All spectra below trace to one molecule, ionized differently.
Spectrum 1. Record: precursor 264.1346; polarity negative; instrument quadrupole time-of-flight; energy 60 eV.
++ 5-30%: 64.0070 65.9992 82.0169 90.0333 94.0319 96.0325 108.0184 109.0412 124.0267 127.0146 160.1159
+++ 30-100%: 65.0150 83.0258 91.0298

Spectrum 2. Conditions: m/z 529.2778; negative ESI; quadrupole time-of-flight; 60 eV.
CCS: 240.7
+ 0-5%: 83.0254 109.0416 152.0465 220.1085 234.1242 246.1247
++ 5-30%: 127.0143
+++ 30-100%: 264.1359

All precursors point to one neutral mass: 265.1419 from 264.1346 as [M-H]-, 265.1425 from 529.2778 as [2M-H]-.
{"formula": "C13H19N3O3", "fragments": "from the [2M-H]- precursor, 264.1359 C13H18N3O3-; 83.0254 C3H3N2O-", "smiles": "C1N(C(=O)c2cc(=O)[nH][nH]2)CCOC12CCCCC2"}
